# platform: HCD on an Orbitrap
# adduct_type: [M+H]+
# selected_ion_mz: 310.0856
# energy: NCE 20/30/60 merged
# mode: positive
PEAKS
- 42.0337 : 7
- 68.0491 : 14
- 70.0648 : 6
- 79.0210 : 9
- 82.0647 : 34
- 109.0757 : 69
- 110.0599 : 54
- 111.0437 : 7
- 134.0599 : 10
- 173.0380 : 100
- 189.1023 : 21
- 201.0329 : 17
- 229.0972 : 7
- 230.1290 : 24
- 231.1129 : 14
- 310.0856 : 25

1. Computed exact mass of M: 309.0783
2. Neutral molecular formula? C13H15N3O4S
3. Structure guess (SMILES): CC1=NS(=O)(=O)NC(C)=C1CC(=O)Nc1cccc(O)c1
